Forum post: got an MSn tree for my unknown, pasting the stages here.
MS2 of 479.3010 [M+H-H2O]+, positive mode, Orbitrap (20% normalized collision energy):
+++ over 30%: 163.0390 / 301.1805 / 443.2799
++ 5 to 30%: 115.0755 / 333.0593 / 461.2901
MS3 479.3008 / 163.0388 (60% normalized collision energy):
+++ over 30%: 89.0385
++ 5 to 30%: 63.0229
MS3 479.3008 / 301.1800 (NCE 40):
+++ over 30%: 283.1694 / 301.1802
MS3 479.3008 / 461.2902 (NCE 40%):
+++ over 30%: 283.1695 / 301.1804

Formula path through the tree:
C27H43O7+, minus C8H18O4 gives C19H25O3+
C27H43O7+, minus H2O gives C27H41O6+
Molecular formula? C27H44O8. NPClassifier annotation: Terpenoids / Steroids / Ecdysteroids. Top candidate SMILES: CC(O)(CO)CCC(O)C(C)(O)C1CCC2(O)C3=CC(=O)C4CC(O)C(O)CC4(C)C3CCC12C.
